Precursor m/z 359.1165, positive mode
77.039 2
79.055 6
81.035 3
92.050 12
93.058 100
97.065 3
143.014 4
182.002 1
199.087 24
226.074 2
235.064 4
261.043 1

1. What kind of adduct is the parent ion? [M+H]+
2. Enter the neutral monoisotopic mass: 358.1084
3. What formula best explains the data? C19H19ClN2O3
4. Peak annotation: 199.087 C12H11N2O+; 93.058 C6H7N+; 92.050 C6H6N+
5. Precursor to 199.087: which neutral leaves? C7H9ClO2
6. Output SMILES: O=C(Nc1ccc(OCc2cccnc2)c(Cl)c1)C1CC2CCC1O2
7. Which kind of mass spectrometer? Bruker timsTOF Pro 2
8. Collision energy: 40 eV
9. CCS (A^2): 178.0
